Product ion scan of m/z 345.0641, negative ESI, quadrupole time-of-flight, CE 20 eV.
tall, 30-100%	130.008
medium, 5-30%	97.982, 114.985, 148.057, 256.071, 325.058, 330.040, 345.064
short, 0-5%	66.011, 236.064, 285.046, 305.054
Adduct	[M-H]-
Formula	C13H13F3N4O2S
Smiles	COc1nnc(NC(=O)NCc2ccccc2CC(F)(F)F)s1
